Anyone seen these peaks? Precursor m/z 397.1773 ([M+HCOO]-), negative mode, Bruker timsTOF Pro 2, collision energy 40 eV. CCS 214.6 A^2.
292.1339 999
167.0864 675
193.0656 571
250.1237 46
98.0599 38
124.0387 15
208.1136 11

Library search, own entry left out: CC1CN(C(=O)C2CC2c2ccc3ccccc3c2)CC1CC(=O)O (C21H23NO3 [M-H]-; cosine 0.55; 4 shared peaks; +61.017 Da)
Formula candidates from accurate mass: C21H24N2O3 (+1.1 ppm), C15H30Cl2N4O (-1.6 ppm), C18H31ClF2S (-3.4 ppm), C21H24F4 (-6.6 ppm), C10H24N8O6 (-7.9 ppm); 48 CHNOPSFCl formulas within 10 ppm
Which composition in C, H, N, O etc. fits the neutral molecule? C21H24N2O3
Which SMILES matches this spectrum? NC(=O)CC1(O)CCCN(C(=O)Cc2ccc(-c3ccccc3)cc2)C1
Exam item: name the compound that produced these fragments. 2-[1-(2-{[1,1'-biphenyl]-4-yl}acetyl)-3-hydroxypiperidin-3-yl]acetamide
